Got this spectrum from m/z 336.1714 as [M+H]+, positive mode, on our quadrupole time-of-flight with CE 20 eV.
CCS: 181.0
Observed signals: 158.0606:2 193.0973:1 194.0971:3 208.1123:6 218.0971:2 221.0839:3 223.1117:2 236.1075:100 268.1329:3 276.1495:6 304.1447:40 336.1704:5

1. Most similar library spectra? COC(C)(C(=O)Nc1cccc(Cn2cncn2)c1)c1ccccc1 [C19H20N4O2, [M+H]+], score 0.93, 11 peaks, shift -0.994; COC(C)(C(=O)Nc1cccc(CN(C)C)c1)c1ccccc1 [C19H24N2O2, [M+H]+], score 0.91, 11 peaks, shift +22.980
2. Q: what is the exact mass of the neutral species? 335.1634
3. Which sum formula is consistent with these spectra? C20H21N3O2
4. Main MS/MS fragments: 304.1447 C19H18N3O+, 276.1495 C18H18N3+, 236.1075 C16H14NO+, 221.0839 C15H11NO+, 208.1123 C15H14N+
5. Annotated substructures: amide, methoxy, benzene ring, pyrazole
6. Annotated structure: COC(C)(C(=O)Nc1cccc(Cn2cccn2)c1)c1ccccc1
